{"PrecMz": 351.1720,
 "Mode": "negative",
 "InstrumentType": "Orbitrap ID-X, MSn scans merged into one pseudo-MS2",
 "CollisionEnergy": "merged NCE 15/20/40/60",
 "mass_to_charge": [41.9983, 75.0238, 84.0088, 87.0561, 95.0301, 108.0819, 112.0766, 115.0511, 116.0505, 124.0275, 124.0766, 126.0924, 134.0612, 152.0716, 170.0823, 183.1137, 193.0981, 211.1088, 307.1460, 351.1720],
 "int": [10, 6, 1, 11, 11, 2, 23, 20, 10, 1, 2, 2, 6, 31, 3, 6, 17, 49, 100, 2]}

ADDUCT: [M-H]-
CANDIDATE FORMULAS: C18H25FN2O4 (-1.6 ppm), C11H25FN8O2S (-3.5 ppm), C15H25N6O2P (+4.6 ppm), C11H22F6N6 (-4.9 ppm), C12H29N6O2PS (-5.0 ppm); 24 CHNOPSFCl formulas within 5 ppm
FORMULA: C18H25FN2O4
FRAGMENTS: 307.1460 C16H20FN2O3-; 211.1088 C10H15N2O3-; 193.0981 C10H13N2O2-; 152.0716 C8H10NO2-; 115.0511 C4H7N2O2-; 112.0766 C6H10NO-; 95.0301 C6H4F-; 87.0561 C3H7N2O-
DIAGNOSTIC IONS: 41.9983 = cyanate
SMILES: CC(O)C(NC(=O)C1CCCC1)C(=O)NCC(O)c1ccccc1F
